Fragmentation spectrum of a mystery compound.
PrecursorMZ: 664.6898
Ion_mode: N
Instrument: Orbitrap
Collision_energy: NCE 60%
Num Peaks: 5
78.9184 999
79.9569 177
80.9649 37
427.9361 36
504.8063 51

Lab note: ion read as [M-H]-, so M = 664.6898 + 1.0073 = 665.6971 Da.
The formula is C19H10Br4O5S (-1.8 ppm, RDBE 13).
Diagnostic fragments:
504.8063 C19H8Br3O2-, loss of BrHO3S
80.9649 HO3S-, loss of C19H8Br4O2
79.9569 O3S-, loss of C19H9Br4O2; SO3 radical anion
78.9184 Br-, loss of C19H9Br3O5S; bromide
Class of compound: Benzofuranones
Identified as Bromophenol blue (C19H10Br4O5S); SMILES: O=S1(=O)OC(c2cc(Br)c(O)c(Br)c2)(c2cc(Br)c(O)c(Br)c2)c2ccccc21
